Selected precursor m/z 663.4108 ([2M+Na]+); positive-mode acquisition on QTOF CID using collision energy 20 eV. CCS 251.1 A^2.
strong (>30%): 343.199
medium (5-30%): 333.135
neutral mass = 320.2100
formula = C18H28N2O3
